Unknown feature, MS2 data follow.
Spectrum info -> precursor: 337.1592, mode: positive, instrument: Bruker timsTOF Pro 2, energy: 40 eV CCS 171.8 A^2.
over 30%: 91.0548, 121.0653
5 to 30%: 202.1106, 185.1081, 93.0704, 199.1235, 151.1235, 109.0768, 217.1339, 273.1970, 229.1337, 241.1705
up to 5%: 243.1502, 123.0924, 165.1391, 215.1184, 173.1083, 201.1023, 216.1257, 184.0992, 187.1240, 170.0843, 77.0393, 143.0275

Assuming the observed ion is [M+H]+, M is 337.1592 - 1.0073 = 336.1519 Da.
48 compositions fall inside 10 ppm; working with C17H24N2O3S (+3.5 ppm; RDBE 7).
Peak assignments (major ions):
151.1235 C9H15N2+, loss of C8H10O3S
121.0653 C8H9O+, loss of C9H16N2O2S
109.0768 C6H9N2+, loss of C11H16O3S
93.0704 C7H9+, loss of C10H16N2O3S
91.0548 C7H7+, loss of C10H18N2O3S; benzyl/tropylium
Output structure CCCCn1c(S(=O)(=O)Cc2ccccc2OC)nc(C)c1C, formula C17H24N2O3S.
